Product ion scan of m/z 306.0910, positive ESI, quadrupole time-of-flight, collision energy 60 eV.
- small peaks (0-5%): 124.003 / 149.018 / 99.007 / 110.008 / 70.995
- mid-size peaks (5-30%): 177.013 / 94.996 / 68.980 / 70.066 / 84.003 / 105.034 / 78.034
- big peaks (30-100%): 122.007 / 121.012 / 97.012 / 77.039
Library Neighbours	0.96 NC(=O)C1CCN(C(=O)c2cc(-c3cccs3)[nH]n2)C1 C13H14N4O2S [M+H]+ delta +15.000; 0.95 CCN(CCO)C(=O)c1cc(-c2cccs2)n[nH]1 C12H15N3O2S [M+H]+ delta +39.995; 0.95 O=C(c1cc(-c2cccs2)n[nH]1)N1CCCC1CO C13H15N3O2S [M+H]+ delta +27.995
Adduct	[M+H]+
Formula	C14H15N3O3S
Fragments	177.013 C8H5N2OS+; 84.003 C4H4S+; 70.066 C4H8N+
Smiles	O=C(O)CCN(C(=O)c1cc(-c2cccs2)[nH]n1)C1CC1
